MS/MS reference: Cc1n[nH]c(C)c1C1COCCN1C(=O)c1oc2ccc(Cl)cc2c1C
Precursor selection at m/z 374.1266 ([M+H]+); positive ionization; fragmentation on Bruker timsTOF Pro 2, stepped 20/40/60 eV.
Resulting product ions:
dominant [>30%] at m/z 193.006 [C10H6ClO2+], 374.127 [C19H21ClN3O3+].
intermediate [5-30%] at m/z 278.059 [C14H13ClNO3+], 236.048 [C12H11ClNO2+], 137.016 [C8H6Cl+], 102.047 [C8H6+].
minor [<5%] at m/z 139.088 [C7H11N2O+], 101.039 [C8H5+], 165.011 [C9H6ClO+], 149.016 [C9H6Cl+].
Collision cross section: 196.0
